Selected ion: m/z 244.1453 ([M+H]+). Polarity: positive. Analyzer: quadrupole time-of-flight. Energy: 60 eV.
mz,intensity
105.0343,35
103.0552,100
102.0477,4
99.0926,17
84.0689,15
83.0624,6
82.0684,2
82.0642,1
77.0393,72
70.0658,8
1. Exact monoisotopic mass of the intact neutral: 243.1372
2. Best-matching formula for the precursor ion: C14H18N3O+
3. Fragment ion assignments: 99.0926 C5H11N2+; 84.0689 C4H8N2+; 77.0393 C6H5+; 70.0658 C4H8N+
4. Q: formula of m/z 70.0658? C4H8N+
5. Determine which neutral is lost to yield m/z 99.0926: C9H7NO
6. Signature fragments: 77.0393 = phenyl
7. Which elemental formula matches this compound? C14H17N3O
8. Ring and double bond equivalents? 8
9. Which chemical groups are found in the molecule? secondary amine; tertiary amine; benzene ring; piperazine
10. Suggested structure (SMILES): c1ccc(-c2cnc(CN3CCNCC3)o2)cc1
